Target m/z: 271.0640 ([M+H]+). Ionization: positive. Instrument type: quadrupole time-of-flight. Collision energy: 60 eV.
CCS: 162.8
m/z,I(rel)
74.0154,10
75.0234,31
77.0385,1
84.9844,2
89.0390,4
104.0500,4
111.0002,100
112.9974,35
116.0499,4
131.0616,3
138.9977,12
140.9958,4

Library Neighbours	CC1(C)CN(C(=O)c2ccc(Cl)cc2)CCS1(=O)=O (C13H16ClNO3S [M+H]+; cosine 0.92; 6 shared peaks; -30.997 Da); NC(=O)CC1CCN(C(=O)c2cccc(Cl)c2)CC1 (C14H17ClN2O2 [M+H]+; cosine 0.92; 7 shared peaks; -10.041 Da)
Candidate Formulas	C12H12ClFN2O2 (-1.5 ppm), C12H14O5S (+2.0 ppm), C15H11ClN2O (+2.7 ppm), C18H7FN2 (-9.6 ppm); 32 CHNOPSFCl formulas within 10 ppm
Formula	C15H11ClN2O
Fragments	111.0002 C6H4Cl+, 75.0234 C6H3+, 74.0154 C6H2+
Smiles	O=C(Nc1ccc2[nH]ccc2c1)c1cccc(Cl)c1
Name	3-chloro-N-(1H-indol-5-yl)benzamide
